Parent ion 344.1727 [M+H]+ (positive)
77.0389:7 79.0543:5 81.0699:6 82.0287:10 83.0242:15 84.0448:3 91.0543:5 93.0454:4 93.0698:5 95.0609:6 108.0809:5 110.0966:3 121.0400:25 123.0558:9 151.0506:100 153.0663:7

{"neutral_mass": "343.1644", "candidate_formulas": "C17H21N5O3 (+2.9 ppm), C12H27F2N5S2 (-6.3 ppm), C11H26ClN5O5 (+9.3 ppm); 42 CHNOPSFCl formulas within 10 ppm", "formula": "C17H21N5O3", "smiles": "COc1nc(C)ncc1C(=O)N1CC2CCCC2(c2nc(C)no2)C1", "instrument": "Bruker timsTOF Pro 2", "collision_energy": "60 eV", "ccs": "184.7"}
